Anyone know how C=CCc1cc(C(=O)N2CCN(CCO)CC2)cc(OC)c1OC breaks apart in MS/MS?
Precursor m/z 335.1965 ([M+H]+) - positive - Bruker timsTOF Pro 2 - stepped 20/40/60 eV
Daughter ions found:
{205.087, 100.0%} <C12H13O3+>
{335.197, 10.8%} <C18H27N2O4+>
{131.050, 7.2%} <C9H7O+>
{146.073, 7.2%} <C10H10O+>
{91.055, 6.1%} <C7H7+>
{115.055, 5.5%} <C9H7+>
{103.055, 4.4%} <C8H7+>
{133.065, 4.3%} <C9H9O+>
{119.050, 4.1%} <C8H7O+>
{162.068, 3.4%} <C10H10O2+>
{117.071, 3.0%} <C9H9+>
{147.045, 2.6%} <C9H7O2+>
{145.066, 2.3%} <C10H9O+>
{113.108, 2.0%} <C6H13N2+>
